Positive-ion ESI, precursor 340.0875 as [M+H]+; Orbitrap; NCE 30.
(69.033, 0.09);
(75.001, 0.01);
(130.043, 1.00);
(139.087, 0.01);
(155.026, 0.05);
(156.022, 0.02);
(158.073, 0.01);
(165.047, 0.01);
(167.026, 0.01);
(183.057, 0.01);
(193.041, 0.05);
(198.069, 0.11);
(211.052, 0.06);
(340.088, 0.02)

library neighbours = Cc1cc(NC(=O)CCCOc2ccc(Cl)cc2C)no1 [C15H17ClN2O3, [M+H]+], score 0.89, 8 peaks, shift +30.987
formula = C15H18ClN3O2S
fragments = 211.052 C11H12ClO2+; 198.069 C8H12N3OS+; 193.041 C11H10ClO+; 155.026 C8H8ClO+; 130.043 C4H8N3S+; 69.033 C4H5O+
smiles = c1(OCCCC(=O)Nc2nnc(CC)s2)ccc(Cl)cc1C
